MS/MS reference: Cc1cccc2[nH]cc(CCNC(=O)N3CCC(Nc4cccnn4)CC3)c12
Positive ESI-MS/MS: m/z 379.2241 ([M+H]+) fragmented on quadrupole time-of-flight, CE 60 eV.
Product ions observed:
67.055 (49), 82.066 (45), 84.082 (177), 96.056 (999), 108.056 (175), 122.036 (173), 131.086 (54), 134.072 (385), 143.074 (626), 158.097 (583), 162.103 (84), 205.110 (184)
